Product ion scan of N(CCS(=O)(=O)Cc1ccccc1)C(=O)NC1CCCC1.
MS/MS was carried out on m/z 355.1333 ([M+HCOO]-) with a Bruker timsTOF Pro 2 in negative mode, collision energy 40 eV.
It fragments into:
TALL (above 30% of base peak)	127.087, 155.017, 181.032
MEDIUM (5-30%)	181.029
CCS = 181.8
